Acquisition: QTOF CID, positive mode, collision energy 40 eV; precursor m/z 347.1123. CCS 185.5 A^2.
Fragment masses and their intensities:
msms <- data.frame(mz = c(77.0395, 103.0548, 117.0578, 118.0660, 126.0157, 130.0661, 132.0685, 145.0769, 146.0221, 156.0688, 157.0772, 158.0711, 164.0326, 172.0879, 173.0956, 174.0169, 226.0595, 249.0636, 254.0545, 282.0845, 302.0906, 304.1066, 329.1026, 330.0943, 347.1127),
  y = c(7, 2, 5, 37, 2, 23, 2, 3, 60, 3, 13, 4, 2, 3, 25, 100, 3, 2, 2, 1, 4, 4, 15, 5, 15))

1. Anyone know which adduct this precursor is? [M+H]+
2. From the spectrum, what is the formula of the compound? C17H13F3N4O
3. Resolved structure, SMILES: Cc1c(NC(=O)c2ccc(C(F)(F)F)nc2)cnn1-c1ccccc1
4. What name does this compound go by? N-(5-methyl-1-phenyl-1H-pyrazol-4-yl)-6-(trifluoromethyl)pyridine-3-carboxamide
